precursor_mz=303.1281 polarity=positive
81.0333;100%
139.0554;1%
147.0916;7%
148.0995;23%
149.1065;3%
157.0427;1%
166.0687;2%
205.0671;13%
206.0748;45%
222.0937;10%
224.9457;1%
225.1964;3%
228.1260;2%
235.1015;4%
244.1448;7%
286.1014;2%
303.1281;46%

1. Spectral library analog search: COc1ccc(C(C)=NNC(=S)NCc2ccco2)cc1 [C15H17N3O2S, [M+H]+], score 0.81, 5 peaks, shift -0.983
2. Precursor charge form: [M+H]+
3. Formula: C15H18N4OS
4. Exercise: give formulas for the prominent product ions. 235.1015 C11H15N4S+, 206.0748 C10H12N3S+, 148.0995 C9H12N2+, 147.0916 C9H11N2+, 81.0333 C5H5O+
5. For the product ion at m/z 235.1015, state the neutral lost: C4H4O
6. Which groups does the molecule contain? aniline nitrogen; benzene ring; furan
7. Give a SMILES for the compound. CN(C)c1ccc(C=NNC(=S)NCc2ccco2)cc1
8. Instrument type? Orbitrap ID-X
9. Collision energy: NCE 15
